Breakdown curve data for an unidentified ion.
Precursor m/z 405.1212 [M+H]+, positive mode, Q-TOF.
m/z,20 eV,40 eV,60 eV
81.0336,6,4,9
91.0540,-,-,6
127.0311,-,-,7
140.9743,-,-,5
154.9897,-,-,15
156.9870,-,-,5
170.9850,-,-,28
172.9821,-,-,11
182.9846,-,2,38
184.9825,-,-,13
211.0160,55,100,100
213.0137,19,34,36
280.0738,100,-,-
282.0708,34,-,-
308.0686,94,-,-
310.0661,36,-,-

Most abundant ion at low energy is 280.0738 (C14H15ClNO3+); at high energy it is 211.0160 (C10H8ClO3+).
Fragment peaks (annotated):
308.0686 C15H15ClNO4+, 280.0738 C14H15ClNO3+, 211.0160 C10H8ClO3+, 182.9846 C8H4ClO3+, 170.9850 C7H4ClO3+, 154.9897 C7H4ClO2+
Which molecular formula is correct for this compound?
C20H21ClN2O5
Compound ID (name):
1-(9-chloro-3,4-dihydro-2H-1,5-benzodioxepine-7-carbonyl)-N-[(furan-2-yl)methyl]pyrrolidine-2-carboxamide
Enter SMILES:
O=C(NCc1ccco1)C1CCCN1C(=O)c1cc(Cl)c2c(c1)OCCCO2
